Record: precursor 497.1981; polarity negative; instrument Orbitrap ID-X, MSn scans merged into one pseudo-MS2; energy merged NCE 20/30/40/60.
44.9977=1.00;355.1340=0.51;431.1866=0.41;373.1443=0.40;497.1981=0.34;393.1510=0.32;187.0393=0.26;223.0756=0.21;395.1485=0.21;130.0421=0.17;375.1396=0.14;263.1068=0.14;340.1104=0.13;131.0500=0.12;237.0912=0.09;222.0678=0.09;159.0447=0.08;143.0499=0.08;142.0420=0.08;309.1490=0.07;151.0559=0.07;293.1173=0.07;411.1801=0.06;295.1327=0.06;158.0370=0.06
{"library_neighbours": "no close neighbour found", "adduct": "[M+HCOO]-", "formula": "C24H30F2O6", "fragments": "431.1866 C24H28FO6-; 395.1485 C23H23O6-; 159.0447 C10H7O2-; 131.0500 C9H7O-; 130.0421 C9H6O-", "groups": "ketone, alcohol, steroid-type tetracycle", "smiles": "C1(=O)C=CC2(C)C(=C1)C(F)CC1C3CC4OC(C)(C)OC4(C(=O)CO)C3(C)CC(O)C12F", "name": "Fluocinolone acetonide"}
